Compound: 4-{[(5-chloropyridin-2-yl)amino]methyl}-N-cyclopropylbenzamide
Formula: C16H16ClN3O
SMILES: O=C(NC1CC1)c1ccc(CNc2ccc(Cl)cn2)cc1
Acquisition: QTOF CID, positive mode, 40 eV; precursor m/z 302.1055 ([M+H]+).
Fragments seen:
89.039 12 C7H5+
90.047 31 C7H6+
91.054 19 C7H7+
105.070 11
111.995 7 C5H3ClN+
117.058 12 C8H7N+
118.042 61
119.086 11
127.055 19
128.063 47
129.070 100
131.074 32 C9H9N+
144.081 11 C10H10N+
145.088 7 C10H11N+
146.097 34 C10H12N+
181.076 8 C12H9N2+
217.054 33 C12H10ClN2+
245.049 9 C13H10ClN2O+
